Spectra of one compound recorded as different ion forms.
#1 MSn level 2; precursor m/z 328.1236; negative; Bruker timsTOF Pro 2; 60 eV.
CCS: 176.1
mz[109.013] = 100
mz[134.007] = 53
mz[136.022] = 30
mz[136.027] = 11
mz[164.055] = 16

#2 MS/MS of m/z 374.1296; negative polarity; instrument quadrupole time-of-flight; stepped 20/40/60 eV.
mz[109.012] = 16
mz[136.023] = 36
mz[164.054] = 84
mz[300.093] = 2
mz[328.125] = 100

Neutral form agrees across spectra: 329.1309 from 328.1236 as [M-H]-, 329.1314 from 374.1296 as [M+HCOO]-.
1. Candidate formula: C16H19N5OS
2. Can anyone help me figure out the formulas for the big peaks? from the [M+HCOO]- precursor, 328.125 C16H18N5OS-, 164.054 C9H10NS-, 136.023 C7H6NS-, 109.012 C6H5S-
3. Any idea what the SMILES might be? O=C(NCc1nnc2n1CCC2)NC1CCSc2ccccc21
